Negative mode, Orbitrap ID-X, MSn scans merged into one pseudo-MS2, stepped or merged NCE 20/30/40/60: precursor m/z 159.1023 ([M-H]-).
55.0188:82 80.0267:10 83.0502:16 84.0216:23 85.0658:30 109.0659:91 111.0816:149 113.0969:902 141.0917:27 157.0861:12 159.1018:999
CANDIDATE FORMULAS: C8H16O3 (-2.3 ppm)
FORMULA: C8H16O3
CLASS: Hydroxy acids and derivatives
SMILES: CCCCCCC(O)C(=O)O
NAME: 2-HYDROXYOCTANOIC ACID
